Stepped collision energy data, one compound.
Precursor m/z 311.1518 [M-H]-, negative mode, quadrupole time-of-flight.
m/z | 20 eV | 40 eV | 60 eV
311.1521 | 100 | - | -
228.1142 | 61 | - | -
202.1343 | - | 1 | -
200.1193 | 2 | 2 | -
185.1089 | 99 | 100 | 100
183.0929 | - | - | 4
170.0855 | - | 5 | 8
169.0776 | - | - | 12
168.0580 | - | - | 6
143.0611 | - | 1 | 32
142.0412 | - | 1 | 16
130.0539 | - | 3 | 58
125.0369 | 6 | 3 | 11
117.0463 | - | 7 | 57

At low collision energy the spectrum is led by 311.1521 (C17H19N4O2-); at high energy, 185.1089 (C12H13N2-) takes over.
FRAGMENTS: 228.1142 C13H14N3O-, 185.1089 C12H13N2-, 169.0776 C11H9N2-, 143.0611 C9H7N2-, 142.0412 C8H4N3-, 130.0539 C8H6N2-, 125.0369 C5H5N2O2-, 117.0463 C7H5N2-
FORMULA: C17H20N4O2
SMILES: Cc1cc(C(=O)NC(CC(C)C)c2nc3ccccc3[nH]2)on1
NAME: N-[1-(1H-1,3-benzodiazol-2-yl)-3-methylbutyl]-3-methyl-1,2-oxazole-5-carboxamide
